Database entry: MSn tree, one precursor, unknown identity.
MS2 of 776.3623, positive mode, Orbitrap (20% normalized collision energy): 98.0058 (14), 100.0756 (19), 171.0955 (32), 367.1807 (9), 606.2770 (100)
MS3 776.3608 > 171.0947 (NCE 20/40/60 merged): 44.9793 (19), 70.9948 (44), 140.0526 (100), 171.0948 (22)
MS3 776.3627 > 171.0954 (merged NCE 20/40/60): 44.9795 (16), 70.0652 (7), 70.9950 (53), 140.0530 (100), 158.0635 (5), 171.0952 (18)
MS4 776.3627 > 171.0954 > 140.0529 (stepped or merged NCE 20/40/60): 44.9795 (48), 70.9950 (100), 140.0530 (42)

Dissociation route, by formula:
C40H54N7O5S2+ -(C32H39N5O5S)-> C8H15N2S+ -(CH5N)-> C7H10NS+
Q: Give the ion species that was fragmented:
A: [M+H]+
Q: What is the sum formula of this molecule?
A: C40H53N7O5S2
Q: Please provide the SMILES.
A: CC(C)c1nc(CN(C)C(=O)NC(CCN2CCOCC2)C(=O)NC(CCC(Cc2ccccc2)NC(=O)OCc2cncs2)Cc2ccccc2)cs1
Q: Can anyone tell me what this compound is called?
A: Cobicistat
